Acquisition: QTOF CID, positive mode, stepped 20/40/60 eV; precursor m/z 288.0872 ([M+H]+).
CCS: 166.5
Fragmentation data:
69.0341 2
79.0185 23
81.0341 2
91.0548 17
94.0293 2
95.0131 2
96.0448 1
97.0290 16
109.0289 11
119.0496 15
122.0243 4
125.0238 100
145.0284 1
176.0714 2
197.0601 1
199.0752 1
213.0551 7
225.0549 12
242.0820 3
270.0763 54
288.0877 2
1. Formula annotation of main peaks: 270.0763 C15H12NO4+, 125.0238 C6H5O3+, 97.0290 C5H5O2+, 91.0548 C7H7+, 79.0185 C5H3O+
2. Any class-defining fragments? 91.0548 = benzyl/tropylium
3. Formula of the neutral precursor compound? C15H13NO5
4. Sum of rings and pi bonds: 10
5. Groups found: carboxylic acid; amide; benzene ring; furan
6. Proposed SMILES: O=C(O)c1ccc(CNC(=O)C2Cc3ccccc3O2)o1
